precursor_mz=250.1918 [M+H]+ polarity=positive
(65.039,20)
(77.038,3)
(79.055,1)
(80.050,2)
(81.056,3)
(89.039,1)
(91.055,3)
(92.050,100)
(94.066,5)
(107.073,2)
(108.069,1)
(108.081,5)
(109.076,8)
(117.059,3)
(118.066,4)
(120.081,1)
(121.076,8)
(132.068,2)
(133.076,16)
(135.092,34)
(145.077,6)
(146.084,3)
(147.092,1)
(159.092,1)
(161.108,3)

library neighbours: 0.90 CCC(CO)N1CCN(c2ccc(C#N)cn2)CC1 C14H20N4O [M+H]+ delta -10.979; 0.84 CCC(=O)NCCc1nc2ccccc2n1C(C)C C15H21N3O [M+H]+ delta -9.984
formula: C14H23N3O
fragments: 145.077 C9H9N2+, 135.092 C8H11N2+, 133.076 C8H9N2+, 121.076 C7H9N2+, 109.076 C6H9N2+, 108.081 C7H10N+, 92.050 C6H6N+, 65.039 C5H5+
smiles: CCC(CO)N1CCN(c2cccc(C)n2)CC1
name: 2-[4-(6-methylpyridin-2-yl)piperazin-1-yl]butan-1-ol
instrument: Bruker timsTOF Pro 2
collision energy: 60 eV
ccs: 159.9
